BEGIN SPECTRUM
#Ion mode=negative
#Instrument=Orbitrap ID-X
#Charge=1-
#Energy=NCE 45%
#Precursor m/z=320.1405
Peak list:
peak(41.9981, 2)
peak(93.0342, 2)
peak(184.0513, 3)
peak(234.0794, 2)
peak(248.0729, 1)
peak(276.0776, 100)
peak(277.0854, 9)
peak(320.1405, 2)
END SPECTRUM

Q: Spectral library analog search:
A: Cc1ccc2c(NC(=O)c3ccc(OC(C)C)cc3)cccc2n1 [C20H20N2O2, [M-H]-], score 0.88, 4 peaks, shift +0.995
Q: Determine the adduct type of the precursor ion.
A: [M-H]-
Q: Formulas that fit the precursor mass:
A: C19H19N3O2 (+0.2 ppm), C13H24ClF4NO (-1.5 ppm), C11H23N5O4S (+2.2 ppm); 18 CHNOPSFCl formulas within 5 ppm
Q: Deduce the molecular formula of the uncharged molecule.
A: C19H19N3O2
Q: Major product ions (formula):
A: 277.0854 C16H11N3O2-; 276.0776 C16H10N3O2-
Q: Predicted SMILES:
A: CC(C)Oc1ccc(C(=O)Nc2cccc(-c3ccn[nH]3)c2)cc1
